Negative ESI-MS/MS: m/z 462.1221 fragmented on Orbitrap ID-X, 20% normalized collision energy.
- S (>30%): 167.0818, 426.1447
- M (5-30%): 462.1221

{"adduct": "[M+Cl]-", "formula": "C20H21F4N3O3", "fragments": "426.1447 C20H20F4N3O3-; 167.0818 C8H11N2O2-", "smiles": "O=C(NCC1(c2cc(F)cc(C(F)(F)F)c2)CC1)Nc1cc(C2CCOCC2)on1"}
